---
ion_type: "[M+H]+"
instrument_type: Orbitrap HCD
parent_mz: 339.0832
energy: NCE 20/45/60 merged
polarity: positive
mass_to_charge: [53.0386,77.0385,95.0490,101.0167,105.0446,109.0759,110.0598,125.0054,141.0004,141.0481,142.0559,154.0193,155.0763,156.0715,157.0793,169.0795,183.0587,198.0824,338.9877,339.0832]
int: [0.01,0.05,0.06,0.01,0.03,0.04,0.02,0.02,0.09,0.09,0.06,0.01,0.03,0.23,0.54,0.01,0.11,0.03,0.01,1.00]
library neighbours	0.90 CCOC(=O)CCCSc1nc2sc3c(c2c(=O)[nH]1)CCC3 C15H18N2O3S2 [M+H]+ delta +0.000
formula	C15H18N2O3S2
groups	amide, sulfone, benzene ring, thiazole
smiles	CC(C)(C)c1csc(NC(=O)CS(=O)(=O)c2ccccc2)n1
